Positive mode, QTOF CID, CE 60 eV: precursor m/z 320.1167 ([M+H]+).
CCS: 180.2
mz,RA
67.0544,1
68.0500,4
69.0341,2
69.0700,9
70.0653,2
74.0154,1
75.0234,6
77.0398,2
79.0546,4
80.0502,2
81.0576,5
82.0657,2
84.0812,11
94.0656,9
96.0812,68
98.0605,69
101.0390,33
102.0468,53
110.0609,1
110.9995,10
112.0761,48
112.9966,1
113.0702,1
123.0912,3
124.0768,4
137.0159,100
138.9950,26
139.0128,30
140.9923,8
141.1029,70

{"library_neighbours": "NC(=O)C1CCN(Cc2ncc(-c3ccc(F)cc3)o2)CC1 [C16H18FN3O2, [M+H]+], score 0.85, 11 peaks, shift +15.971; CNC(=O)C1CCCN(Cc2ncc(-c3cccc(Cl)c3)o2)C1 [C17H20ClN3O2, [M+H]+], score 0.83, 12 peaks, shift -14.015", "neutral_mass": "319.1088", "candidate_formulas": "C16H18ClN3O2 (+2.1 ppm), C9H21NO11 (-6.4 ppm), C17H13N5O2 (+7.8 ppm); 55 CHNOPSFCl formulas within 10 ppm", "formula": "C16H18ClN3O2", "precursor_ion": "C16H19ClN3O2+", "fragments": "141.1029 C7H13N2O+; 98.0605 C5H8NO+; 96.0812 C6H10N+", "groups": "amide; tertiary amine; benzene ring; piperidine; aryl chloride", "smiles": "NC(=O)C1CCN(Cc2ncc(-c3ccc(Cl)cc3)o2)CC1"}
